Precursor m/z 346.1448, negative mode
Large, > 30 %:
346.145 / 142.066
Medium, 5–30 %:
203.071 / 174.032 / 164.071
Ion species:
[M-H]-
What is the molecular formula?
C22H21NO3
Which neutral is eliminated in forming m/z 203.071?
C10H9N
Functional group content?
amide; ketone; benzene ring
Name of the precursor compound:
4-(4-ethoxyphenyl)-N-(1-naphthyl)-4-oxobutanamide
Proposed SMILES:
CCOc1ccc(C(=O)CCC(=O)Nc2cccc3ccccc23)cc1
Which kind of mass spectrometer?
Orbitrap ID-X
Collision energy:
NCE 20
